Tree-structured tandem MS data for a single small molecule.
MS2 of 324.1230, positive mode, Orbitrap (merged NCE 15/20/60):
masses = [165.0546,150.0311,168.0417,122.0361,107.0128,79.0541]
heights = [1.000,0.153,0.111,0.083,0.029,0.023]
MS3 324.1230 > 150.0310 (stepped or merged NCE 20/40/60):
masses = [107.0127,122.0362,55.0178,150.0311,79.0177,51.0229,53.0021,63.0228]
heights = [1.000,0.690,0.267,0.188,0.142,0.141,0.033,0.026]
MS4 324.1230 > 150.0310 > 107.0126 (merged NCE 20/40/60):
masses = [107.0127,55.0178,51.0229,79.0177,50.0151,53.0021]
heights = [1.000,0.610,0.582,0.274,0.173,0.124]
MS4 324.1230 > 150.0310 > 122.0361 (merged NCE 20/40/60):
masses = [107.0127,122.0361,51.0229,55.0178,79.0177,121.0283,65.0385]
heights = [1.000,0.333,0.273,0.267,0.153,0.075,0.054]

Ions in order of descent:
C19H18NO4+ -(C11H12NO)-> C8H6O3+ -(C2H3O)-> C6H3O2+
C19H18NO4+ -(C11H12NO)-> C8H6O3+ -(CO)-> C7H6O2+
What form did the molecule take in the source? [M+H]+. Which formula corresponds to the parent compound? C19H17NO4. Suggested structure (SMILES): COc1cccc(OC)c1C(=O)Oc1cccc2ccc(C)nc12. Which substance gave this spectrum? GNF-Pf-1456.
